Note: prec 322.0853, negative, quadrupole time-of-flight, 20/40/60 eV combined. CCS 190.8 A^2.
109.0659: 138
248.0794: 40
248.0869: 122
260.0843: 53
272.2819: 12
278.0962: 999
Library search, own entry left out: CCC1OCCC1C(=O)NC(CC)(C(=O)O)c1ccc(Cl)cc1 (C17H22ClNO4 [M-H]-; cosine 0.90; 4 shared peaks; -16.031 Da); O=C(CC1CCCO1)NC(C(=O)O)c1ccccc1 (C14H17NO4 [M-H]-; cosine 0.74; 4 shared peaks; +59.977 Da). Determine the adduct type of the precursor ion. [M-H]-. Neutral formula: C16H18ClNO4. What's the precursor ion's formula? C16H17ClNO4-. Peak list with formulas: 278.0962 C15H17ClNO2-, 260.0843 C15H15ClNO-, 248.0869 C14H15ClNO-, 109.0659 C7H9O-. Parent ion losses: CO2 (carbon dioxide) to 278.0962. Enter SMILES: O=C(O)C(NC(=O)C1CC12CCOCC2)c1ccc(Cl)cc1.
